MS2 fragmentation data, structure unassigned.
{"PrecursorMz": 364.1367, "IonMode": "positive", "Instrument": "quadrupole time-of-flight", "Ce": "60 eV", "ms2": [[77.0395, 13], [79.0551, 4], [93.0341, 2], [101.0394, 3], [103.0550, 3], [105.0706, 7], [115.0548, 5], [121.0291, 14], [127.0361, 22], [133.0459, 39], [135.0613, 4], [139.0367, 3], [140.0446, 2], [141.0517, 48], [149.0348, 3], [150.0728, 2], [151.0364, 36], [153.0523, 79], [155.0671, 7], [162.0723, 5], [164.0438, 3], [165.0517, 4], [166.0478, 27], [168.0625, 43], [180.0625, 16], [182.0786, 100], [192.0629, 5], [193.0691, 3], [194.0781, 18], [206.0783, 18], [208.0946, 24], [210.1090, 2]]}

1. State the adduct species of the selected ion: [M+H]+
2. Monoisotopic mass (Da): 363.1282
3. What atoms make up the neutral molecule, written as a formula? C19H19F2NO4
4. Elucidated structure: O=C(O)c1ccc(OCC(O)CN2CCc3c(F)cc(F)cc3C2)cc1
5. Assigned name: 4-[3-(5,7-difluoro-1,2,3,4-tetrahydroisoquinolin-2-yl)-2-hydroxypropoxy]benzoic acid
